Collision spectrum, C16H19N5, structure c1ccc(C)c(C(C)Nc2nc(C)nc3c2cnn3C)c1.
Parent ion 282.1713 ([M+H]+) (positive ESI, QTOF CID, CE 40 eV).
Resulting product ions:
mass/charge  rel. int.
77.0394  3
91.0547  32
93.0705  3
103.0546  6
104.0620  5
115.0548  3
117.0703  24
119.0859  100
122.0717  4
123.0669  4
147.0668  42
164.0934  65
Collision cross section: 166.4
